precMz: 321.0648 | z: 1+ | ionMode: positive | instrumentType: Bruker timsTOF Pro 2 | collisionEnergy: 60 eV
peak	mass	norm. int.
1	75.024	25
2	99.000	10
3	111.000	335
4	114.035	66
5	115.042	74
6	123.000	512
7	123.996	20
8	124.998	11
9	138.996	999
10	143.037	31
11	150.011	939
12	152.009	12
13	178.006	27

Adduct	[M+H]+
Formula	C15H13ClN2O4
Smiles	O=C(O)C1CCN(C(=O)c2ncoc2-c2ccccc2Cl)C1
